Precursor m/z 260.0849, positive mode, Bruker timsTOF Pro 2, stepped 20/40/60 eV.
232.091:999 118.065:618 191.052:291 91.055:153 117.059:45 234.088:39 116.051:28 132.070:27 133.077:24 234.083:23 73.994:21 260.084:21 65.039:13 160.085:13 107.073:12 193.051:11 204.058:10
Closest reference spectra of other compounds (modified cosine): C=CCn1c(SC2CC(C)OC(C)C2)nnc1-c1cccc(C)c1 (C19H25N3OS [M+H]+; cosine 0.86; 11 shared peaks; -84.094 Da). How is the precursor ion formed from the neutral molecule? [M+H-NH3]+. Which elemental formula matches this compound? C13H16N4OS. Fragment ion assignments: 232.091 C12H14N3S+; 91.055 C7H7+. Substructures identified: amide, thioether, benzene ring. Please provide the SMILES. CCC(Sc1nnc(-c2ccc(C)cc2)[nH]1)C(N)=O.
